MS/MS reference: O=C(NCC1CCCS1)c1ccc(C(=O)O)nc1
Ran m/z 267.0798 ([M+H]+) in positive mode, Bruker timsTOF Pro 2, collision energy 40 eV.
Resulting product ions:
-----
{78.0333, 9%}
{85.0101, 5%}
{99.0258, 6%}
{100.0340, 100%}
{102.0301, 6%}
{121.0392, 7%}
{155.0269, 13%}
{221.0748, 5%}
-----
CCS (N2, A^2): 165.9
